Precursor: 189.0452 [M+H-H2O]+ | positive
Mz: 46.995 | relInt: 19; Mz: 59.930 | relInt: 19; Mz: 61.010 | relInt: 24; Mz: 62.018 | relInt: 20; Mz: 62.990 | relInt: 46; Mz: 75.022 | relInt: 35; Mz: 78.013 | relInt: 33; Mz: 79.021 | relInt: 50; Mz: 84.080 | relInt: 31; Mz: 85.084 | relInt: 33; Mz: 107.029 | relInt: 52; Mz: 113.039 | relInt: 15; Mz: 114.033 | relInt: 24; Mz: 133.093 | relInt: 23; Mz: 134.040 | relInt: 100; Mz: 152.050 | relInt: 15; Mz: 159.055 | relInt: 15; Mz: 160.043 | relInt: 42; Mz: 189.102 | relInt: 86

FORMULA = C10H7FN2O2
FRAGMENTS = 160.043 C9H5FN2+; 75.022 C6H3+
GROUPS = carboxylic acid, benzene ring, pyrazole, aryl fluoride
SMILES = O=C(O)c1ccn(-c2ccccc2F)n1
INSTRUMENT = Orbitrap ID-X
COLLISION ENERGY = NCE 20/45/60 merged
